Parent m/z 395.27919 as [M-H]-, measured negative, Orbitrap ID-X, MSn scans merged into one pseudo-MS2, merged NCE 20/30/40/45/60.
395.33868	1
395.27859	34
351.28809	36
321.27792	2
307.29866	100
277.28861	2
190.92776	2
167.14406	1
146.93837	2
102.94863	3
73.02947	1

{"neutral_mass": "396.2876", "formula": "C23H40O5", "precursor_ion": "C23H39O5-", "fragments": "351.28809 C22H39O3-; 307.29866 C21H39O-", "neutral_losses": "CO2 (carbon dioxide) to 351.28809", "rdbe": "4", "class": "Lipids and lipid-like molecules > Prenol lipids > Diterpenoids", "smiles": "CCC(C)CC(C)CC(CO)CC(C)C=C(C)C=C(CC(C)C(=O)O)C(=O)O", "name": "Radiclonic acid"}
